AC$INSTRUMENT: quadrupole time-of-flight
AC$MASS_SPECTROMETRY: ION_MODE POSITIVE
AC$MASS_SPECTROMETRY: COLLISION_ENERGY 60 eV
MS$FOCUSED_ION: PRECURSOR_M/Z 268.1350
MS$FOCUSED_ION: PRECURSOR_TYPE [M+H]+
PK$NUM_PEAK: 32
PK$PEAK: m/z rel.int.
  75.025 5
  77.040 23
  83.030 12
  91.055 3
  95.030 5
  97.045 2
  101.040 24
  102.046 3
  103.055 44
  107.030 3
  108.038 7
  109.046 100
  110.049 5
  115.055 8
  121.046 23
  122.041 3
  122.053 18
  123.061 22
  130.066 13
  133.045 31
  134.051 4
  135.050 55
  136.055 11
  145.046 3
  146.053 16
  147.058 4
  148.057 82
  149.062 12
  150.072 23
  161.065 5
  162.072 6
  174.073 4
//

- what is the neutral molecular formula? C14H18FNO3
- Translate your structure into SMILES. CC1CN(CCC(=O)O)CC(c2ccc(F)cc2)O1
